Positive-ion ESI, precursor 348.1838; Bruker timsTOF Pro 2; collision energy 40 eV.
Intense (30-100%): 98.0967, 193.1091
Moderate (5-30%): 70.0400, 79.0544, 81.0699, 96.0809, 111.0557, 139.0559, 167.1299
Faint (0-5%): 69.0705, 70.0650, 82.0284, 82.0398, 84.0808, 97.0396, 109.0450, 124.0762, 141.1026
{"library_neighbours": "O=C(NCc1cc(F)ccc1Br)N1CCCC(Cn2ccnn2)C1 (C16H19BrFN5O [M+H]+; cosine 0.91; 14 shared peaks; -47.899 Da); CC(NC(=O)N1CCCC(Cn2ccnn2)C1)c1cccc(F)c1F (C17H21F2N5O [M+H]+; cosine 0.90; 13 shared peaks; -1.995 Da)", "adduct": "[M+H]+", "formula": "C17H22FN5O2", "precursor_ion": "C17H23FN5O2+", "fragments": "139.0559 C8H8FO+, 111.0557 C5H7N2O+, 98.0967 C6H12N+, 96.0809 C6H10N+, 81.0699 C6H9+", "smiles": "COc1cc(F)cc(CNC(=O)N2CCCC(Cn3ccnn3)C2)c1"}
